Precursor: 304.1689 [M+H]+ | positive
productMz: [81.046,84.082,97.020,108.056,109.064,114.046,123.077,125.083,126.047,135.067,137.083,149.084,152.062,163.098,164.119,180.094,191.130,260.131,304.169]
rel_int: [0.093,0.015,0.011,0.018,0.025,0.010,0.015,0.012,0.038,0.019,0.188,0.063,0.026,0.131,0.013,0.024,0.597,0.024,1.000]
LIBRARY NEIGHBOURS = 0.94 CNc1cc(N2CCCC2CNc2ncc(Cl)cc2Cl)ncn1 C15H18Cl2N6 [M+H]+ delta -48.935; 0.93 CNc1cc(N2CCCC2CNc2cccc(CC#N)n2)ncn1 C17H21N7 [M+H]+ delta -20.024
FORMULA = C14H18FN7
PRECURSOR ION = C14H19FN7+
SMILES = CNc1cc(N2CCCC2CNc2cc(F)ncn2)ncn1
NAME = 6-(2-{[(6-fluoropyrimidin-4-yl)amino]methyl}pyrrolidin-1-yl)-N-methylpyrimidin-4-amine
INSTRUMENT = Bruker timsTOF Pro 2
COLLISION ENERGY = stepped 20/40/60 eV
CCS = 168.8
